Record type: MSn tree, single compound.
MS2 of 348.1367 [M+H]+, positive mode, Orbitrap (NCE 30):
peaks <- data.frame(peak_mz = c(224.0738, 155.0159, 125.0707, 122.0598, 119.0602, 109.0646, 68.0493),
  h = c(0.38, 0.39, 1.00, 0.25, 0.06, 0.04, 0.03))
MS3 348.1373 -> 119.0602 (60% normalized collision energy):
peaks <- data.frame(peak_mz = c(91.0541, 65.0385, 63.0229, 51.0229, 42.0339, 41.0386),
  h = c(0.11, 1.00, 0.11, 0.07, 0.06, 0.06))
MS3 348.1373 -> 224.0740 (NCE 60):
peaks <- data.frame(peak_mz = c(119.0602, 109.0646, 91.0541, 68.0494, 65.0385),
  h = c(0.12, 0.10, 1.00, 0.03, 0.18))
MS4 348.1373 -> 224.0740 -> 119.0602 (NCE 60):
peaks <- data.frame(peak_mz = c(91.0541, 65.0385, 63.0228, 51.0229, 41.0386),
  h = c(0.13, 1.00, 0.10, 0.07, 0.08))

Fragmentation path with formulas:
C17H22N3O3S+ -(C10H15NO3S)-> C7H7N2+
C17H22N3O3S+ -(C6H8N2O)-> C11H14NO2S+
1. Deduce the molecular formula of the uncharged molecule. C17H21N3O3S
2. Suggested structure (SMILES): Cc1ccc(S(=O)(=O)N2CCC(Oc3cc(C)nc(C)n3)C2)cc1
3. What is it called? 2,4-dimethyl-6-{[1-(4-methylbenzenesulfonyl)pyrrolidin-3-yl]oxy}pyrimidine
